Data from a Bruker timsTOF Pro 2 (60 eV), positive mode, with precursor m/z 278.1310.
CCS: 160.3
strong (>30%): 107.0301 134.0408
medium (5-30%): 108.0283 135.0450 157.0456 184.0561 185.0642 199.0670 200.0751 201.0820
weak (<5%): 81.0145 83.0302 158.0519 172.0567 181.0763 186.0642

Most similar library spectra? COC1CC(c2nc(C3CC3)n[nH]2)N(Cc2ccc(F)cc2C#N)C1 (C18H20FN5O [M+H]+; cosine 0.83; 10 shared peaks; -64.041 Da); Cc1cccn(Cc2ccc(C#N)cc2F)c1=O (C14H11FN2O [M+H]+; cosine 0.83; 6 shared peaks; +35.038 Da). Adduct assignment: [M+H]+. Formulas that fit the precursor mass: C16H20ClNO (+1.4 ppm), C14H16FN3O2 (+3.9 ppm), C11H20FN3O2S (-8.3 ppm), C9H16F5N3O (+8.6 ppm), C7H13F2N9O (+9.4 ppm); 18 CHNOPSFCl formulas within 10 ppm. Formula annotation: C14H16FN3O2. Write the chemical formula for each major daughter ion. 200.0751 C12H9FN2+, 199.0670 C12H8FN2+, 185.0642 C12H8FN+, 134.0408 C8H5FN+, 107.0301 C7H4F+. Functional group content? amide, methoxy, tertiary amine, nitrile, benzene ring, pyrrolidine, aryl fluoride. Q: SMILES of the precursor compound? COC1CC(C(N)=O)N(Cc2cc(F)ccc2C#N)C1.
